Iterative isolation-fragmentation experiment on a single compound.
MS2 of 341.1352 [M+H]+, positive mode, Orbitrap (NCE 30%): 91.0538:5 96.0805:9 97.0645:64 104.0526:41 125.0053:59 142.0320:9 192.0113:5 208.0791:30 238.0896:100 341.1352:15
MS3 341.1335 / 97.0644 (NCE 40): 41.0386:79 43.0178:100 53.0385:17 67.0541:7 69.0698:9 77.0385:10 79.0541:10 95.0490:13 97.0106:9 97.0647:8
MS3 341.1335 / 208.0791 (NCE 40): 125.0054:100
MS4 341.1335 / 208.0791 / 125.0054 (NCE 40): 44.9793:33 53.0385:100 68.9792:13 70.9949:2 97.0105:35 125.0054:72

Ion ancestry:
C16H25N2O2S2+, minus C10H16N2OS2 gives C6H9O+
C16H25N2O2S2+, minus C5H11NOS gives C11H14NOS+, minus C5H9N gives C6H5OS+
{"formula": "C16H24N2O2S2", "smiles": "s1cc(C)cc1C(=O)NCC1(N2CCSCC2)CCOCC1"}
